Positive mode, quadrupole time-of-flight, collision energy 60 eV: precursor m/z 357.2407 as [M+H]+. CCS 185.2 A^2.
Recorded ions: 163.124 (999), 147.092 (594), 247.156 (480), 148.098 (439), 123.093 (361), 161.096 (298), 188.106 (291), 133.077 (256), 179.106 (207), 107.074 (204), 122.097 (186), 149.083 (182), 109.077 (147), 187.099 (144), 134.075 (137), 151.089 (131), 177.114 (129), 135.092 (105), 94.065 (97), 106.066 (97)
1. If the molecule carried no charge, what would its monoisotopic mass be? 356.2325
2. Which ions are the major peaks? 247.156 C13H19N4O+, 163.124 C10H15N2+, 148.098 C9H12N2+, 147.092 C9H11N2+, 123.093 C7H11N2+
3. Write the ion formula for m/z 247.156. C13H19N4O+
4. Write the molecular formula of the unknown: C19H28N6O
5. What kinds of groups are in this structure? alcohol; aniline nitrogen; pyrrolidine; pyrazole; pyrimidine
6. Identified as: (1-{6-[2-(1,3,5-trimethyl-1H-pyrazol-4-yl)pyrrolidin-1-yl]pyrimidin-4-yl}pyrrolidin-2-yl)methanol
7. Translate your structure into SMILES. Cc1nn(C)c(C)c1C1CCCN1c1cc(N2CCCC2CO)ncn1
